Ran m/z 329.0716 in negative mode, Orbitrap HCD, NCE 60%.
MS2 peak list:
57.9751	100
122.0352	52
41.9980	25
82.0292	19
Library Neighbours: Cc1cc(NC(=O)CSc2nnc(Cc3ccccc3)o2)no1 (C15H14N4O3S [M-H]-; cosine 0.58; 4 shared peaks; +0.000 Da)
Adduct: [M-H]-
Neutral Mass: 330.0787
Formula: C15H14N4O3S
Smiles: Cc1cc(NC(=O)CSc2nnc(-c3ccccc3C)o2)no1
